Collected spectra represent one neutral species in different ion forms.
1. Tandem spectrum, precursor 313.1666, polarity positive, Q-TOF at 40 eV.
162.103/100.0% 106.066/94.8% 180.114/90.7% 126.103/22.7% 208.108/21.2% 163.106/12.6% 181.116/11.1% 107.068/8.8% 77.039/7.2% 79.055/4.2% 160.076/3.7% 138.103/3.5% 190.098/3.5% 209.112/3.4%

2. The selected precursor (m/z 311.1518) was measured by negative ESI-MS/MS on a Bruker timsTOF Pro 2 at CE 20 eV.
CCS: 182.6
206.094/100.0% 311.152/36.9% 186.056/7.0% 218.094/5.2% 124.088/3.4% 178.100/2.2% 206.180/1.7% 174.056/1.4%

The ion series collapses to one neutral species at 312.1593 from 313.1666 as [M+H]+, 312.1591 from 311.1518 as [M-H]-.
Formula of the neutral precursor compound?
C17H20N4O2
For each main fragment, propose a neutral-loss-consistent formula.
from the [M+H]+ precursor, 208.108 C10H14N3O2+; 180.114 C9H14N3O+; 162.103 C9H12N3+; 126.103 C6H12N3+; 106.066 C7H8N+
SMILES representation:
CCc1[nH]nc(NC(=O)C2CC(=O)N(c3ccccc3)C2)c1C
